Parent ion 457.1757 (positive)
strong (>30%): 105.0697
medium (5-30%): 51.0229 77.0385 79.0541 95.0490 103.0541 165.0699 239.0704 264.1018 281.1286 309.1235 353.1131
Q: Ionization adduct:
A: [M+H]+
Q: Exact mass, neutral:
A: 456.1685
Q: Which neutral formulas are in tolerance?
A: C27H24N2O5 (-0.2 ppm), C23H20F4N6 (-0.3 ppm), C24H31ClF2O2S (-3.8 ppm); 127 CHNOPSFCl formulas within 5 ppm
Q: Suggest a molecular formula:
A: C27H24N2O5
Q: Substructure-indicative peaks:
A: 77.0385 = phenyl
Q: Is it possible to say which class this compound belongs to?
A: Benzene and substituted derivatives / Biphenyls and derivatives
Q: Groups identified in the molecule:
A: carboxylic acid, carbamate, benzene ring
Q: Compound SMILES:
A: Cc1noc(-c2ccc(-c3ccc(CC(=O)O)cc3)cc2)c1NC(=O)OC(C)c1ccccc1
Q: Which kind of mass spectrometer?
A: Orbitrap ID-X, MSn scans merged into one pseudo-MS2
Q: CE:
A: merged NCE 15/20/40/60
